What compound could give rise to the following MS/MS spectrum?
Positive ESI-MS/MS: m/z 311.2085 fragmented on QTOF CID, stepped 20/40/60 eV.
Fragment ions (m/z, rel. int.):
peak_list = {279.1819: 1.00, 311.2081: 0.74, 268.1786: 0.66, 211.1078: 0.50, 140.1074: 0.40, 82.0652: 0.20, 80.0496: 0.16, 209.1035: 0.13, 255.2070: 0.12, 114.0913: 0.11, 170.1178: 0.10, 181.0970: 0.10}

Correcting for [M+H]+, the parent compound comes out at 311.2085 - 1.0073 = 310.2012 Da.
Mass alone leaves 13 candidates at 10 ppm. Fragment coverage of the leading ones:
C15H26N4O3 +2.4 ppm, 100%
C13H28F2N4S +3.1 ppm, 39%
C13H23FN8 -5.6 ppm, 10%
C9H27N8O2P +5.7 ppm, 23%
C10H24F2N8O -9.3 ppm, 20%
The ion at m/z 279.1819 discriminates the candidates: C15H26N4O3 gives C14H23N4O2+, while C13H28F2N4S offers no subformula.
Final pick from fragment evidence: C15H26N4O3, at +2.4 ppm, RDBE 5.
How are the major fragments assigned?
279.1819 C14H23N4O2+, loss of methanol (CH4O)
209.1035 C9H13N4O2+, loss of C6H14O
114.0913 C6H12NO+, loss of C9H15N3O2
82.0652 C5H8N+, loss of C10H19N3O3
80.0496 C5H6N+, loss of C10H21N3O3
Solution: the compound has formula C15H26N4O3 and SMILES COCC1CC(OC)CN1C(=O)c1cn(CCC(C)C)nn1.
Stereoisomers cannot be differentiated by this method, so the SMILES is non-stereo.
